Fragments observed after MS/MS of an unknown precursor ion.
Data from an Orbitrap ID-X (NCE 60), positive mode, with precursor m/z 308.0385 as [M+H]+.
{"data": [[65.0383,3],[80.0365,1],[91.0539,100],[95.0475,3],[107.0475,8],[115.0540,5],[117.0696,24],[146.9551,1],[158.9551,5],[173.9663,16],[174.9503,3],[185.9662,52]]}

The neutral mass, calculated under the [M+H]+ assumption, is 308.0385 - 1.0073 = 307.0312 Da.
The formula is C13H14BrN3O (-2.6 ppm, RDBE 8).
Observed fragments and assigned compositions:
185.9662 C5H5BrN3+, loss of C8H10O
173.9663 C4H5BrN3+, loss of C9H10O
158.9551 C4H4BrN2+, loss of C9H11NO
117.0696 C9H9+, loss of C4H6BrN3O
115.0540 C9H7+, loss of C4H8BrN3O
107.0475 C5H5N3+, loss of C8H10BrO
91.0539 C7H7+, loss of C6H8BrN3O; benzyl/tropylium
Solution: 1-[(5-Bromopyrimidin-2-yl)amino]-3-phenylpropan-2-ol (C13H14BrN3O), SMILES OC(CNc1ncc(Br)cn1)Cc1ccccc1.
